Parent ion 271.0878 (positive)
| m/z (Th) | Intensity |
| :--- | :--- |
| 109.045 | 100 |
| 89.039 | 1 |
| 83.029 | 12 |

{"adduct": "[M+H]+", "candidate_formulas": "C15H11FN2O2 (+0.3 ppm), C10H14F4N2S (-3.2 ppm), C9H13F3N2O4 (-8.2 ppm), C7H16ClFN6S (-9.1 ppm); 30 CHNOPSFCl formulas within 10 ppm", "formula": "C15H11FN2O2", "diagnostic_ions": "109.045 = fluorobenzyl", "rdbe": "11", "groups": "benzene ring; aryl fluoride", "smiles": "Fc1ccc(COc2ccccc2-c2nnco2)cc1", "instrument": "Bruker timsTOF Pro 2", "collision_energy": "20/40/60 eV combined", "ccs": "154.0"}
